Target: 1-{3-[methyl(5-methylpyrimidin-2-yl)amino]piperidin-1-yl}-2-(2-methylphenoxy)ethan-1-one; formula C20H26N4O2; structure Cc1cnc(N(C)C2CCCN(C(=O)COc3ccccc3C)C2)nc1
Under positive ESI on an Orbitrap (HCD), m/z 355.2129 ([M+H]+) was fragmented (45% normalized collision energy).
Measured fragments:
355.212[19%] "C20H27N4O2+", 247.155[14%] "C13H19N4O+", 232.133[6%] "C14H18NO2+", 204.138[15%] "C13H18NO+"
176.118[45%] "C10H14N3+", 163.110[4%] "C9H13N3+", 162.102[28%] "C9H12N3+", 149.094[11%] "C8H11N3+"
149.059[5%] "C9H9O2+", 148.086[100%] "C8H10N3+", 125.083[19%], 124.086[9%] "C6H10N3+"
121.064[75%] "C8H9O+", 97.088[12%] "C6H11N+", 96.080[19%] "C6H10N+", 93.069[8%] "C7H9+"
91.054[7%] "C7H7+", 84.080[37%] "C5H10N+", 83.073[12%] "C5H9N+", 82.065[4%] "C5H8N+"
